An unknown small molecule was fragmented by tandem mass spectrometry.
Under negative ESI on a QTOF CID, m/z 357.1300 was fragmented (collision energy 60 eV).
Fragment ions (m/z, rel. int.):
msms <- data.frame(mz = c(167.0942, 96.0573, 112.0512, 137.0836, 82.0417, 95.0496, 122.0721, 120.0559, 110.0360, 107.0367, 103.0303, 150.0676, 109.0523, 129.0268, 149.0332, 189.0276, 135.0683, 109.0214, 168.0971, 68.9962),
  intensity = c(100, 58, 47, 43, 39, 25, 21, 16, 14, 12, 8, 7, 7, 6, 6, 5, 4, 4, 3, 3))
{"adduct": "[M-H]-", "neutral_mass": "358.1365", "precursor_ion": "C14H16F3N6O2-", "fragments": "167.0942 C7H11N4O-; 137.0836 C6H9N4-; 112.0512 C4H6N3O-", "formula": "C14H17F3N6O2", "rdbe": "8", "groups": "amide, pyrazole, trifluoromethyl", "smiles": "C(C(=O)NC1CCOC1c1nc(C)n[nH]1)n1cc(C)c(C(F)(F)F)n1"}
